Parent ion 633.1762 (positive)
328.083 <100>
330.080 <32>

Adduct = [2M+Na]+
Neutral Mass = 305.0931
Formula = C15H16ClN3O2
Instrument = Bruker timsTOF Pro 2
Collision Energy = 20 eV
Ccs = 241.0
